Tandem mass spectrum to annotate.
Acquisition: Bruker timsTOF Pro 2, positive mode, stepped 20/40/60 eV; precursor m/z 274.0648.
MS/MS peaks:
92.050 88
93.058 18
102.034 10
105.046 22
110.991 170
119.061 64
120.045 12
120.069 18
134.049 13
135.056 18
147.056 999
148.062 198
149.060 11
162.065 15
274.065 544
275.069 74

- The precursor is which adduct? [M+H]+
- So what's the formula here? C13H11N3O2S
- Enter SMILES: O=C(NCc1ccc2[nH]c(=O)[nH]c2c1)c1cccs1
